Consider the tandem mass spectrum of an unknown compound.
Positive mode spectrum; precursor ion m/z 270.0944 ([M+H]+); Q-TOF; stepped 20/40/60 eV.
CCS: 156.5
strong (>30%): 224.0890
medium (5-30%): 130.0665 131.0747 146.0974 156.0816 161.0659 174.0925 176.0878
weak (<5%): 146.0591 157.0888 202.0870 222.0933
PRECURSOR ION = C13H14F2NO3+
FRAGMENTS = 224.0890 C12H12F2NO+, 157.0888 C11H11N+, 146.0591 C9H8NO+
FORMULA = C13H13F2NO3
RDBE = 7
GROUPS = carboxylic acid, amide, benzene ring
SMILES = CC1(C(=O)Nc2cccc(CC(=O)O)c2)CC1(F)F
NAME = 2-[3-(2,2-difluoro-1-methylcyclopropaneamido)phenyl]acetic acid
